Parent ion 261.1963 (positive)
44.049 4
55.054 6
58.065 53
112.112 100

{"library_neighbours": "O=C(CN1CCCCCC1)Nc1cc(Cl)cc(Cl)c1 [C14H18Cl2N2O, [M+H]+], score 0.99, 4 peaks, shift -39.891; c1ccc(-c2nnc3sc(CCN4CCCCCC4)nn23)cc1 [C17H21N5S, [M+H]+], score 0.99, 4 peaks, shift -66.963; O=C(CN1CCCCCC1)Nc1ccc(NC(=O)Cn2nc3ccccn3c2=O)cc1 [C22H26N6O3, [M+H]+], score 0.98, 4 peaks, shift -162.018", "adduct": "[M+H]+", "formula": "C16H24N2O", "smiles": "Cc1cccc(C)c1NC(=O)CN1CCCCCC1", "name": "Pincainide", "instrument": "Orbitrap ID-X", "collision_energy": "NCE 60"}
